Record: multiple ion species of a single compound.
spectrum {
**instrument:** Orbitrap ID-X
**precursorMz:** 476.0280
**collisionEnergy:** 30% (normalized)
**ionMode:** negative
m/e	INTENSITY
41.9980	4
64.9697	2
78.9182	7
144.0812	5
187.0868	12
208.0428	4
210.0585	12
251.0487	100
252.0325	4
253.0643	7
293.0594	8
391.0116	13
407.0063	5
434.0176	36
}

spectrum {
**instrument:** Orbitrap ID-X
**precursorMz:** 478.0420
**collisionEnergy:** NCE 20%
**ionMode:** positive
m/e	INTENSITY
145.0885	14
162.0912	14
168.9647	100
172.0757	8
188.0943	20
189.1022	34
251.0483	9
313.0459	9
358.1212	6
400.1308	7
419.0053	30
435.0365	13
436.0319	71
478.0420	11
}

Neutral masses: 477.0353 from 476.0280 as [M-H]-; 477.0347 from 478.0420 as [M+H]+.
Question: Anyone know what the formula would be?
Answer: C20H20BrN3O4S
Question: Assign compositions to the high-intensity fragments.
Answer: from the [M-H]- precursor, 434.0176 C18H17BrN3O3S-; 391.0116 C17H16BrN2O2S-; 251.0487 C11H11N2O3S-; 210.0585 C10H12NO2S-; 187.0868 C11H11N2O-
Question: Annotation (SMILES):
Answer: CC(=O)Nc1onc(C)c1-c1ccc(C)c(S(=O)(=O)NCc2ccc(Br)cc2)c1
Question: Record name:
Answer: N-[4-(3-{[(4-BROMOPHENYL)METHYL]SULFAMOYL}-4-METHYLPHENYL)-3-METHYL-1,2-OXAZOL-5-YL]ACETAMIDE
